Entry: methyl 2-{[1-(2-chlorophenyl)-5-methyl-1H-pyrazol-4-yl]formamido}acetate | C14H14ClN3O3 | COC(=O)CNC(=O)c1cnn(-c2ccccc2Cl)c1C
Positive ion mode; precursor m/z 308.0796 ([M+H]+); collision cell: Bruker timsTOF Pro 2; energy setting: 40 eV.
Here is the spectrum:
+++ [> 30 %]: 219.0328, 152.0269 | ++ [5–30 %]: 184.0639, 193.0535, 156.0690, 248.0596, 164.0272, 155.0612 | + [≤ 5 %]: 111.0002, 192.0215, 131.0738, 128.0504, 205.0534, 191.0381, 150.0116, 183.0564
Ion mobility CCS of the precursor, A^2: 172.0
